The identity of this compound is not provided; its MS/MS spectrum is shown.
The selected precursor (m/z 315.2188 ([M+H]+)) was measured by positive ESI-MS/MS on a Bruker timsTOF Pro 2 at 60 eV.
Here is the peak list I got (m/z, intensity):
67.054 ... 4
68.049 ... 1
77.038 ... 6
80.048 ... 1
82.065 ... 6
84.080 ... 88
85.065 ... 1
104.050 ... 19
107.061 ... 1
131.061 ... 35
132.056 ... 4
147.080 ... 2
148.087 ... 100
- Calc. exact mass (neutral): 314.2107
- Which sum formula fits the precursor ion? C18H27N4O+
- Annotate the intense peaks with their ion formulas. 148.087 C8H10N3+; 131.061 C8H7N2+; 104.050 C7H6N+; 84.080 C5H10N+; 82.065 C5H8N+
- What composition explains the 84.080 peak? C5H10N+
- Mass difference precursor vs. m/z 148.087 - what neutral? C10H17NO
- Neutral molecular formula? C18H26N4O
- Structure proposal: Cc1cc(C)c(C#N)c(NC2CCN(C(=O)CC(C)C)CC2)n1
- What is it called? 4,6-dimethyl-2-{[1-(3-methylbutanoyl)piperidin-4-yl]amino}pyridine-3-carbonitrile
